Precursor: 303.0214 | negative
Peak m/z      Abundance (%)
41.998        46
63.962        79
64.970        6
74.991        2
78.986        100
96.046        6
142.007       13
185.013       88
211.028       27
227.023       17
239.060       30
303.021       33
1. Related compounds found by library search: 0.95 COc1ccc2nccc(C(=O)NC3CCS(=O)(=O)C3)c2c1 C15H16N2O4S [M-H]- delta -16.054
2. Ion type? [M-H]-
3. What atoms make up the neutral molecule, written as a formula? C11H13ClN2O4S
4. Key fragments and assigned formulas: 239.060 C11H12ClN2O2-, 211.028 C9H8ClN2O2-, 185.013 C7H6ClN2O2-, 142.007 C6H5ClNO-, 78.986 CH3O2S-, 64.970 HO2S-, 63.962 O2S-, 41.998 CNO-
5. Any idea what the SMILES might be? C1CS(=O)(=O)CC1NC(=O)c1cnc(OC)c(Cl)c1
6. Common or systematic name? 5-chloro-N-(1,1-dioxo-1lambda6-thiolan-3-yl)-6-methoxypyridine-3-carboxamide
7. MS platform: Orbitrap ID-X
8. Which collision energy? NCE 30%
